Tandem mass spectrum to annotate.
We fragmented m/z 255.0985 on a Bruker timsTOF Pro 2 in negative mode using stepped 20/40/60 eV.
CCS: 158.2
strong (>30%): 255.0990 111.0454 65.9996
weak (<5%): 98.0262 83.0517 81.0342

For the [M-H]- case the neutral comes to 255.0985 + 1.0073 = 256.1058 Da.
We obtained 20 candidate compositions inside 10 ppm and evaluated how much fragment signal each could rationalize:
C9H18F2N2O2S +0.3 ppm, 100%
C11H16N2O5 -0.6 ppm, 100%
C8H17FN2O6 -5.0 ppm, 74%
C12H12N6O -5.8 ppm, 99%
C9H15F3N2O3 +9.0 ppm, 100%
Candidate C11H16N2O5 preferred (-0.6 ppm, RDBE 5); candidates such as C9H15F3N2O3 achieve the same coverage only with more heteroatom kinds.
Observed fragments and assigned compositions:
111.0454 C6H7O2-, loss of C5H8N2O3
65.9996 C3NO-, loss of C8H15NO4
Rough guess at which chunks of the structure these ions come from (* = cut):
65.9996 *c1cc(*)on1
It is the C11H16N2O5 compound drawn as o1nc(OC)cc1C(=O)NC1(CCO)CCOC1.
